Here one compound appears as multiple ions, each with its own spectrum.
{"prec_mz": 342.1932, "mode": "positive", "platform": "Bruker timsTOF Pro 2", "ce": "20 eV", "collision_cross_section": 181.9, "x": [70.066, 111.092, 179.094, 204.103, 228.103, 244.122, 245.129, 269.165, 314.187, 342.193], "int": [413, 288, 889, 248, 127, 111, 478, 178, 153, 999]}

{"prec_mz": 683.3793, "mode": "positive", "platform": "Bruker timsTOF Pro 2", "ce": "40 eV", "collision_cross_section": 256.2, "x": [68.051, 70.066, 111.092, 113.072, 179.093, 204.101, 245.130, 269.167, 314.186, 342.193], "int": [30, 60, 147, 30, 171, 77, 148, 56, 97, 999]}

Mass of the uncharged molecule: 341.1859 from 342.1932 as [M+H]+, 341.1860 from 683.3793 as [2M+H]+.
Q: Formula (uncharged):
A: C18H23N5O2
Q: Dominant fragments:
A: from the [M+H]+ precursor, 179.094 C8H11N4O+, 70.066 C4H8N+
Q: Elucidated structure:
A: Cc1cc(C)c2c(c1)N(C(=O)c1nnn(C3CCNC3)c1C)CCO2
Q: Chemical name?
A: 6,8-dimethyl-4-[5-methyl-1-(pyrrolidin-3-yl)-1H-1,2,3-triazole-4-carbonyl]-3,4-dihydro-2H-1,4-benzoxazine
